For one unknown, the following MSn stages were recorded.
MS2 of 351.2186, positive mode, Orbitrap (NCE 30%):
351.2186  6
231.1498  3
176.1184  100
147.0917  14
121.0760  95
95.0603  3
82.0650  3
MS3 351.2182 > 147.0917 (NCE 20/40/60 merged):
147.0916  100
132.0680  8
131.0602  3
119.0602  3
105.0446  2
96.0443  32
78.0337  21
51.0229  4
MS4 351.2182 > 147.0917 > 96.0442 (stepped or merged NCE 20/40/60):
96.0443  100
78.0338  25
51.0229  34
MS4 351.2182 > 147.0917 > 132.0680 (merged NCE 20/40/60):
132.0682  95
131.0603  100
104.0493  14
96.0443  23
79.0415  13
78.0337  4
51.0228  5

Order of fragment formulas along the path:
C21H27N4O+ -(C12H16N2O)-> C9H11N2+ -(CH3)-> C8H8N2+
ADDUCT	[M+H]+
FORMULA	C21H26N4O
SMILES	O=C(CN1CCN(c2ccccn2)CC1)N1CC(Cc2ccccc2)C1
